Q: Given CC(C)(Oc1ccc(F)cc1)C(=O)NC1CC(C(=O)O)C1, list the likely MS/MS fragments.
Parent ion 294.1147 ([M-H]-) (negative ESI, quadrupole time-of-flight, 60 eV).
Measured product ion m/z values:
strong (>30%): 111.0257
medium (5-30%): 91.0195 110.0417
CCS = 169.5
